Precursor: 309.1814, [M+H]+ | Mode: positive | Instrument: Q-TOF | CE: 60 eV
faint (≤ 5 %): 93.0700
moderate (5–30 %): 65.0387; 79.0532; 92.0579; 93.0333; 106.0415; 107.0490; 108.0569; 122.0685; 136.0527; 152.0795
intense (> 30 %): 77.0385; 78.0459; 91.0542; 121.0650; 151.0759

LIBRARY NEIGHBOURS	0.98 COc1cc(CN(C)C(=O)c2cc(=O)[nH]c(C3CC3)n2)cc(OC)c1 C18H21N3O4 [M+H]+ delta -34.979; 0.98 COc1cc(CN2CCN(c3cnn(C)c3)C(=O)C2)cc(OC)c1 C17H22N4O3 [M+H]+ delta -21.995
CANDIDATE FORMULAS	C16H24N2O4 (+1.7 ppm), C19H23F3 (-3.4 ppm), C15H27F2O2P (+8.0 ppm); 22 CHNOPSFCl formulas within 10 ppm
FORMULA	C16H24N2O4
DIAGNOSTIC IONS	91.0542 = benzyl/tropylium; 77.0385 = phenyl
SMILES	COCC1(C(N)=O)CCCN1Cc1cc(OC)cc(OC)c1
